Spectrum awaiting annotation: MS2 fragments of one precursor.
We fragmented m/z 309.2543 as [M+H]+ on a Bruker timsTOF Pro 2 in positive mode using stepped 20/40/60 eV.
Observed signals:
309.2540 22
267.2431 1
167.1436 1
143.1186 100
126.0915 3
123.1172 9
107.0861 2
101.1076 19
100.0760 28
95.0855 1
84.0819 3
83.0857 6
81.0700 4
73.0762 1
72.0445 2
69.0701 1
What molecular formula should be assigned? C18H32N2O2. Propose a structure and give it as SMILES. CC(=O)N1CCCN(C(=O)CC2CC(C)CC(C)(C)C2)CC1.
